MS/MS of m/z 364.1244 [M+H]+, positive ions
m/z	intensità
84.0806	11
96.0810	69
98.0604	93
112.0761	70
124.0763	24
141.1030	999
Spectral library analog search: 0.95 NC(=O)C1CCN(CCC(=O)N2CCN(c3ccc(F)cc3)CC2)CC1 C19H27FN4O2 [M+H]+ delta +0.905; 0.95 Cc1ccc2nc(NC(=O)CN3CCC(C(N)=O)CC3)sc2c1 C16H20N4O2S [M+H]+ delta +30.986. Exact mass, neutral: 363.1165. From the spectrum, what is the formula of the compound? C16H18FN5O2S. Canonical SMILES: NC(=O)C1CCN(Cc2nnc(C(=O)Nc3ccc(F)cc3)s2)CC1. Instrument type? Bruker timsTOF Pro 2. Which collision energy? 40 eV. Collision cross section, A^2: 193.3.
